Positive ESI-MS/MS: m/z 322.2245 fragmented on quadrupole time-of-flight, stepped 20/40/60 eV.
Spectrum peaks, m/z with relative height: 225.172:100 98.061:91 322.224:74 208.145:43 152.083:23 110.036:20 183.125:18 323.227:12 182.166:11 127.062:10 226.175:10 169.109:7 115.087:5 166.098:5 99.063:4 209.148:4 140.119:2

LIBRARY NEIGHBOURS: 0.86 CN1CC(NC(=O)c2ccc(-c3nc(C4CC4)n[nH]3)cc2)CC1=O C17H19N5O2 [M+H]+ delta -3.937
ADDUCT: [M+H]+
CANDIDATE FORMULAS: C16H27N5O2 (+2.3 ppm), C16H35NOS2 (+3.8 ppm), C14H26F3N5 (+9.9 ppm); 10 CHNOPSFCl formulas within 10 ppm
FORMULA: C16H27N5O2
FRAGMENTS: 225.172 C11H21N4O+; 208.145 C11H18N3O+; 183.125 C8H15N4O+; 182.166 C10H20N3+; 169.109 C7H13N4O+; 152.083 C7H10N3O+; 110.036 C4H4N3O+; 98.061 C5H8NO+
SMILES: CC(C)Cn1ncc(NC(=O)NC2CC(=O)N(C)C2)c1C(C)C
